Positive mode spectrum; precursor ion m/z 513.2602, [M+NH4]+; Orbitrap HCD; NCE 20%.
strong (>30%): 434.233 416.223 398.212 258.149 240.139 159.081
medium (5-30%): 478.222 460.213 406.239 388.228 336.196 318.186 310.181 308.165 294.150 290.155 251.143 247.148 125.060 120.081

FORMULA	C28H33NO7
GROUPS	lactam; ketone; alcohol; benzene ring; epoxide
SMILES	CC1CC=CC2C3OC3(C)C(C)C3C(Cc4ccccc4)NC(=O)C23OC(=O)OC=CC(C)(O)C1=O
REPORTED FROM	Mariannaea elegans, Aspergillus flavipes, Aspergillus clavatus, Rosellinia necatrix and 2 more
